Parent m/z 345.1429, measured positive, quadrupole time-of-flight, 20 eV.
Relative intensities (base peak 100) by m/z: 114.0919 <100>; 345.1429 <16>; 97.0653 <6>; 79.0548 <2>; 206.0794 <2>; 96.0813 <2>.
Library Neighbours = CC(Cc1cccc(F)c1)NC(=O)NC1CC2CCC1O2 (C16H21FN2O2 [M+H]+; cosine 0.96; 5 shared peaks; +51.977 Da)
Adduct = [M+H]+
Formula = C16H19F3N2O3
Precursor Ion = C16H20F3N2O3+
Rdbe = 7
Smiles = O=C(NCCc1ccccc1OC(F)(F)F)NC1CC2CCC1O2
Name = 3-{7-oxabicyclo[2.2.1]heptan-2-yl}-1-{2-[2-(trifluoromethoxy)phenyl]ethyl}urea
